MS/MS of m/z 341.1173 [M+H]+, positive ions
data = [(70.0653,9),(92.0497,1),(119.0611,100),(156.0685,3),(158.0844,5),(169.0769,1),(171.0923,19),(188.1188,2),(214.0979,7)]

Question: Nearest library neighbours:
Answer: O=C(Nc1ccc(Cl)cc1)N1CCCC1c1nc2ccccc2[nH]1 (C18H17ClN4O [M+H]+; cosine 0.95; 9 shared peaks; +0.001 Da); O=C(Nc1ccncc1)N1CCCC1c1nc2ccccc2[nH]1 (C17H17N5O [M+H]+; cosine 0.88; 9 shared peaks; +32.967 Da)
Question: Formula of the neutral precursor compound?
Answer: C18H17ClN4O
Question: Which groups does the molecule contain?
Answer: urea, benzene ring, pyrrolidine, imidazole, aryl chloride
Question: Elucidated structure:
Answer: O=C(Nc1cccc(Cl)c1)N1CCCC1c1nc2ccccc2[nH]1
Question: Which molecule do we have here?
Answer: 2-(1H-1,3-benzodiazol-2-yl)-N-(3-chlorophenyl)pyrrolidine-1-carboxamide
Question: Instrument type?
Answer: Bruker timsTOF Pro 2
Question: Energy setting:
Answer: 40 eV
Question: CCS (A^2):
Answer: 185.9
